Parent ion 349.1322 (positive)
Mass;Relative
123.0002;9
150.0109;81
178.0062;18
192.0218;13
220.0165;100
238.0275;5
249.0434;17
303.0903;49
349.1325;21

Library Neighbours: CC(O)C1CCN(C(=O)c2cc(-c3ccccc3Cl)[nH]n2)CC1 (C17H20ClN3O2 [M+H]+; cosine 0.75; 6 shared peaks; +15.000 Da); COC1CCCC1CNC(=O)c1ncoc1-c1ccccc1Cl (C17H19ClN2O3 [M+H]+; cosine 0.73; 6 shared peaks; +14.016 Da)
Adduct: [M+H]+
Candidate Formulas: C18H21ClN2O3 (+2.5 ppm), C8H19ClF2N8O3 (+3.6 ppm), C11H23F3N4OS2 (-4.6 ppm), C9H25N4O6PS (+4.8 ppm), C15H20F3N2O2P (+10.0 ppm); 90 CHNOPSFCl formulas within 10 ppm
Formula: C18H21ClN2O3
Groups: amide; benzene ring; piperidine; aryl chloride
Smiles: CCOC1CCN(C(=O)c2nc(-c3ccc(Cl)cc3)oc2C)CC1
Instrument: Bruker timsTOF Pro 2
Collision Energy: stepped 20/40/60 eV
Ccs: 186.1
